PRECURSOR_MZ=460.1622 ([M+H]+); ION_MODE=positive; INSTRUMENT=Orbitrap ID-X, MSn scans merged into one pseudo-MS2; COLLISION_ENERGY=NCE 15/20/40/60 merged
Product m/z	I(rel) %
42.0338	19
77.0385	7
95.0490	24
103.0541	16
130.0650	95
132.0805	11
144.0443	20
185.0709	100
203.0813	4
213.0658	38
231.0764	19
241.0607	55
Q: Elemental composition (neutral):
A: C24H21N5O5
Q: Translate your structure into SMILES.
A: C1(=O)c2cc3ccccc3n2CC(=O)N1CC(=O)NCc1cccc(C2(C)NC(=O)NC2=O)c1
